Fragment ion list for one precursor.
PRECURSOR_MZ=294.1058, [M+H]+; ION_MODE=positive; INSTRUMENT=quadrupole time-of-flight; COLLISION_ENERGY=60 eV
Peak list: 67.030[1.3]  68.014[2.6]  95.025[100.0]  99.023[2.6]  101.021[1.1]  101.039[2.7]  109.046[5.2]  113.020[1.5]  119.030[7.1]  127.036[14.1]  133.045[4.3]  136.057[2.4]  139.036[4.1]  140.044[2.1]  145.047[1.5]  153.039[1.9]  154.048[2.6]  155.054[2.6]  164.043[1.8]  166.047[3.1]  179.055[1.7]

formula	C14H13F2N3O2
smiles	c1cc(C2CN(C(=O)c3cn[nH]c3)CCO2)cc(F)c1F
name	2-(3,4-difluorophenyl)-4-(1H-pyrazole-4-carbonyl)morpholine
